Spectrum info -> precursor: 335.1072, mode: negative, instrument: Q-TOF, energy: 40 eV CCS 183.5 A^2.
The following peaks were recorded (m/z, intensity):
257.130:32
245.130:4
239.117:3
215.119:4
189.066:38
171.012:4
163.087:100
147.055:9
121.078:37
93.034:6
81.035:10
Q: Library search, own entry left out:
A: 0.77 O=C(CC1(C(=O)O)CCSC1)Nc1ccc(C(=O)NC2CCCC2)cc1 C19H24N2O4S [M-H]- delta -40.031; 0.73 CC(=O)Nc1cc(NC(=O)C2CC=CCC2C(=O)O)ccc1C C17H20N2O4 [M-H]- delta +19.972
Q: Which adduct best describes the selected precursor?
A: [M-H]-
Q: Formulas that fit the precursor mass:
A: C16H20N2O4S (+0.3 ppm), C11H23F3N2O2S2 (-2.5 ppm), C9H17FN8O3S (+4.9 ppm); 76 CHNOPSFCl formulas within 10 ppm
Q: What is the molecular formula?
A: C16H20N2O4S
Q: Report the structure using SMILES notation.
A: c1cc(C)c(NC(C)=O)cc1NC(=O)CC1(C(=O)O)CCSC1
